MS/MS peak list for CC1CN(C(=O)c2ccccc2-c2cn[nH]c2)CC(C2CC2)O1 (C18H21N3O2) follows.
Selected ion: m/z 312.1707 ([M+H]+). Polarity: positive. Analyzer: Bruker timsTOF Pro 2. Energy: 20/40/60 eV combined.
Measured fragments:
#m/z|RA|ion
89.039|0.11|C7H5+
115.055|0.04|
116.050|0.29|C8H6N+
126.035|0.03|C9H4N+
143.061|0.09|C9H7N2+
144.045|0.02|C9H6NO+
153.046|0.39|C10H5N2+
169.077|0.07|
171.056|1.00|C10H7N2O+
211.124|0.06|
294.161|0.02|C18H20N3O+
312.172|0.26|C18H22N3O2+
